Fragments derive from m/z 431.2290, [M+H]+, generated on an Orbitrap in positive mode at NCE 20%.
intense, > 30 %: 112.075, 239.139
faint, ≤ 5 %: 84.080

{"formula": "C22H30N4O5", "precursor_ion": "C22H31N4O5+", "fragments": "112.075 C6H10NO+", "smiles": "CCOc1ccc(-c2noc(N3CCC(C(=O)NCC4CCCO4)CC3)n2)cc1OC", "name": "1-[3-(4-ETHOXY-3-METHOXYPHENYL)-1,2,4-OXADIAZOL-5-YL]-N-[(OXOLAN-2-YL)METHYL]PIPERIDINE-4-CARBOXAMIDE"}
